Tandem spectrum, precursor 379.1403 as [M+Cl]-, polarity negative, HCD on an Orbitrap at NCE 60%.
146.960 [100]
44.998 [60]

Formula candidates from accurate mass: C15H20N8O2 (-0.1 ppm), C15H28N4OS2 (+1.3 ppm), C14H24F4N2O3 (-4.1 ppm); 23 CHNOPSFCl formulas within 5 ppm
Molecular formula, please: C15H20N8O2
In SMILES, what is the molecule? CN(C)CC(=O)N1CCN(C(=O)c2ccc(-n3cnnn3)cn2)CC1
